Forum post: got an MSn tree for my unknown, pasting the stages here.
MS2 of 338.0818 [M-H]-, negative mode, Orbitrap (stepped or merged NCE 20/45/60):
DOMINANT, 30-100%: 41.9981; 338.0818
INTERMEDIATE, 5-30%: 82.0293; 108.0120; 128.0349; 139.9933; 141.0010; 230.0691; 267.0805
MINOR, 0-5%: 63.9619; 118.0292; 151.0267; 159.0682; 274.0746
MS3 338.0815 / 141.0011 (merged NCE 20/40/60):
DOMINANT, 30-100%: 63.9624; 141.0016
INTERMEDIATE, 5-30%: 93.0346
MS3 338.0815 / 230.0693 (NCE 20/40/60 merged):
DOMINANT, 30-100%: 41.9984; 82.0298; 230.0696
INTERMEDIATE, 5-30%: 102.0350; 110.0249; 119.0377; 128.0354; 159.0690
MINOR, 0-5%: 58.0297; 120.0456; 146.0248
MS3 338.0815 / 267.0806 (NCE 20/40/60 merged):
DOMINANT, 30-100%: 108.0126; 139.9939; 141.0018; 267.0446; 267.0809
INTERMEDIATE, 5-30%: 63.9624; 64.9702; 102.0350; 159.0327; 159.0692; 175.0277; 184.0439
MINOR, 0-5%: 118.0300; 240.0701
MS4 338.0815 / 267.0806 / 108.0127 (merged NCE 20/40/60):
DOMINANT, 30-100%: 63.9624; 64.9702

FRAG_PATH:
C14H16N3O5S-, minus C8H11N3O3 gives C6H5O2S-
C14H16N3O5S-, minus C2H6NO2S gives C12H10N2O3-
C14H16N3O5S-, minus C2HNO2 gives C12H15N2O3S-, minus C10H9NO gives C2H6NO2S-
1. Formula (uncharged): C14H17N3O5S
2. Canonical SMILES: CN(C)S(=O)(=O)c1ccc(C(=O)NC2CCC(=O)NC2=O)cc1
